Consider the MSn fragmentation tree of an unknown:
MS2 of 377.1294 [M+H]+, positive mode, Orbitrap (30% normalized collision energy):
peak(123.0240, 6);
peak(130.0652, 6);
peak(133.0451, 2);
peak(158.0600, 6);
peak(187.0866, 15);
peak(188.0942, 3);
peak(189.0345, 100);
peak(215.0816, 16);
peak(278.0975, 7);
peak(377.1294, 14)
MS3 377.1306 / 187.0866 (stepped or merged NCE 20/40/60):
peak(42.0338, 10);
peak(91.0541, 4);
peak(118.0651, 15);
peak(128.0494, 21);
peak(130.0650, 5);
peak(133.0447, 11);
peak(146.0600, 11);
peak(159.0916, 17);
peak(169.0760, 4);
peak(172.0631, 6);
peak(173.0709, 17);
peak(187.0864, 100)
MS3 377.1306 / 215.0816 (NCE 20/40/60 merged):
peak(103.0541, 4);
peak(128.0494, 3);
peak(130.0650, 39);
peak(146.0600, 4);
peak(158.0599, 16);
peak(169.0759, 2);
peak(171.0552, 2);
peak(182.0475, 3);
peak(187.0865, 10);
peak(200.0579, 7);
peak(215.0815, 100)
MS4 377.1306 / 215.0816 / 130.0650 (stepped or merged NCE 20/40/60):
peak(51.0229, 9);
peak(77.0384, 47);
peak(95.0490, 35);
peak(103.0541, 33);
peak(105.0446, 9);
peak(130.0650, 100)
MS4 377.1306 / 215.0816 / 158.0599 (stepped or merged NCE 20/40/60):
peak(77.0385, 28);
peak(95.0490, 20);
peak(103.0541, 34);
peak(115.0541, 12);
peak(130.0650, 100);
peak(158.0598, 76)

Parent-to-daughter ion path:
C22H18FN2O3+, minus C11H7FO2 gives C11H11N2O+
C22H18FN2O3+, minus C10H7FO gives C12H11N2O2+, minus C3H3NO2 gives C9H8N+
C22H18FN2O3+, minus C10H7FO gives C12H11N2O2+, minus C2H3NO gives C10H8NO+
FORMULA: C22H17FN2O3
SMILES: CN(Cc1cc(=O)[nH]c2ccccc12)C(=O)c1ccc(-c2ccc(F)cc2)o1
